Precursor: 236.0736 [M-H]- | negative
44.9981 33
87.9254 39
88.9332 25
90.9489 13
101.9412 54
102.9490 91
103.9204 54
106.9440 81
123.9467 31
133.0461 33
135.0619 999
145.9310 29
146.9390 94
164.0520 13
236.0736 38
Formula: C12H12FNO3
Fragments: 135.0619 C9H8F-, 133.0461 C9H6F-, 44.9981 CHO2-
Instrument: Orbitrap ID-X
Collision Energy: NCE 30
